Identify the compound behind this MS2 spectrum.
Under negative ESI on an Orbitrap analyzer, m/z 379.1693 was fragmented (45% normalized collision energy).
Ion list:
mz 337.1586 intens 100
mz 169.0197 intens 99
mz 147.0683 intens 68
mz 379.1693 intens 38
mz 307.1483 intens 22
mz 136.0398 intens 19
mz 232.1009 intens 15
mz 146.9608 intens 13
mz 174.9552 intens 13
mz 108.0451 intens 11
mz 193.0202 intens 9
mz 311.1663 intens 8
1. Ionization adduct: [M-H]-
2. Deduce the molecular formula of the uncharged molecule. C19H28N2O4S
3. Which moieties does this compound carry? amide; sulfonamide; benzene ring; piperidine
4. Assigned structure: CC(=O)Nc1cc(S(=O)(=O)N2CCCC(CC3CCOC3)C2)ccc1C
